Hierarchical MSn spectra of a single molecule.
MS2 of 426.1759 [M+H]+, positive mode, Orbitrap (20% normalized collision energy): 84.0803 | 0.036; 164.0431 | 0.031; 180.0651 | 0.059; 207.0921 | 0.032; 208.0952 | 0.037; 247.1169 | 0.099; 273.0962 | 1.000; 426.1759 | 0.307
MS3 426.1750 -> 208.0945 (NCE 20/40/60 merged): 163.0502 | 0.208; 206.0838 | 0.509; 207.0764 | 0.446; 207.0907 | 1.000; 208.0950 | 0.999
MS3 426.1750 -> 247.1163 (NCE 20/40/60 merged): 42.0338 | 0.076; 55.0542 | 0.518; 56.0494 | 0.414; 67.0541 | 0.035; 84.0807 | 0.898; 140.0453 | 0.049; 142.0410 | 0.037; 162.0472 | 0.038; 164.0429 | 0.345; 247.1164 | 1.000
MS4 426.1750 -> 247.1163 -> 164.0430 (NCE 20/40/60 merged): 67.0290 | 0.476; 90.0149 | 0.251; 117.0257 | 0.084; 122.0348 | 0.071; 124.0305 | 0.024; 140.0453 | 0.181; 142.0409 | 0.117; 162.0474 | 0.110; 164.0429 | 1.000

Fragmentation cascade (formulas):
C19H23F3N5O3+ -(C9H9NO3)-> C10H14F3N4+ -(C5H9N)-> C5H5F3N3+
Q: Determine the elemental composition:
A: C19H22F3N5O3
Q: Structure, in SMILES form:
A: COc1cc(NC(=O)N2CCC(Nc3cc(C(F)(F)F)ncn3)CC2)ccc1OC
